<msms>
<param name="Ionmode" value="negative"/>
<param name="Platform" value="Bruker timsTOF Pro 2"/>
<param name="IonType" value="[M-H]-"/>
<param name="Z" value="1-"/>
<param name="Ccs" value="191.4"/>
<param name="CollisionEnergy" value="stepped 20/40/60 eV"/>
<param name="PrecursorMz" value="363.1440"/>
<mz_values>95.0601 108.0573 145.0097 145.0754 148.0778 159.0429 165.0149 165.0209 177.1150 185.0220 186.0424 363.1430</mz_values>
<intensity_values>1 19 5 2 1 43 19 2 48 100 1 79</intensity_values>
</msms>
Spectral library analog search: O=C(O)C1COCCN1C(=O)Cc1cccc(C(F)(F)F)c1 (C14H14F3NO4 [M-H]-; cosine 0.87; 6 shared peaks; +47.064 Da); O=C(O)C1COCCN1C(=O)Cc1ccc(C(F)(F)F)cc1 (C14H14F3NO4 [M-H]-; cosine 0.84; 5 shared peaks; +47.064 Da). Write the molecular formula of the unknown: C18H19F3N4O. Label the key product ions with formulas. 185.0220 C9H4F3O-, 177.1150 C9H13N4-, 159.0429 C8H6F3-, 145.0097 C9H2FO-. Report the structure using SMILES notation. C1CN(C(=O)Cc2cccc(C(F)(F)F)c2)CCN1c1ccnc(C)n1.
